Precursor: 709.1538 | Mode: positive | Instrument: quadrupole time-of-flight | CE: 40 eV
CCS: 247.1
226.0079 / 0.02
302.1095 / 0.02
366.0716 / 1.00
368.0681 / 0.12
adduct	[2M+Na]+
neutral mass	343.0824
formula	C14H18FN3O2S2
fragments	366.0716 C14H18FN3NaO2S2+
groups	sulfonamide; benzene ring; aryl fluoride
smiles	Cc1ccc(CS(=O)(=O)Nc2nnc(C(C)(C)C)s2)c(F)c1
name	N-(5-tert-butyl-1,3,4-thiadiazol-2-yl)-1-(2-fluoro-4-methylphenyl)methanesulfonamide
